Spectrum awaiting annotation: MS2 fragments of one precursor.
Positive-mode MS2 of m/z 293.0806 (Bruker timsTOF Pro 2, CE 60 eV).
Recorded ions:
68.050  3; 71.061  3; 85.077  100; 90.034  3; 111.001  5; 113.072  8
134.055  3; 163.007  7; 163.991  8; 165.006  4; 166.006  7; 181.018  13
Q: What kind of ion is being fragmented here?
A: [M+H]+
Q: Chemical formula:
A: C13H13ClN4O2
Q: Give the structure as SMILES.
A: c1cc2nc(CN3CCNC(=O)C3)[nH]c(=O)c2cc1Cl
